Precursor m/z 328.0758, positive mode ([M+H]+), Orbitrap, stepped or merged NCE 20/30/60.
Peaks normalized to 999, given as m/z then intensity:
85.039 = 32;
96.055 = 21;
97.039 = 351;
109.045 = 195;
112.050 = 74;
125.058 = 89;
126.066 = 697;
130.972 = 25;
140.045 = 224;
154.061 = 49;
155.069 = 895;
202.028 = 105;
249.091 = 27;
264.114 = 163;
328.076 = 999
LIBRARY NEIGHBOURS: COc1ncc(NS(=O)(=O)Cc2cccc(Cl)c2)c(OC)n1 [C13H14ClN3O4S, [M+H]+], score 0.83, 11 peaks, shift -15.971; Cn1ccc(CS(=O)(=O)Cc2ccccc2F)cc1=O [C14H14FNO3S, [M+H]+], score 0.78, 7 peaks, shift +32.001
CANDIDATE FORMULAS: C10H19Cl2N5OS (-0.7 ppm), C13H14FN3O4S (-1.2 ppm), C14H15FNO5P (+4.1 ppm); 39 CHNOPSFCl formulas within 5 ppm
FORMULA: C13H14FN3O4S
FRAGMENTS: 155.069 C6H9N3O2+, 126.066 C5H8N3O+, 97.039 C4H5N2O+
DIAGNOSTIC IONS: 109.045 = fluorobenzyl
SMILES: COc1ncc(NS(=O)(=O)Cc2ccccc2F)c(OC)n1
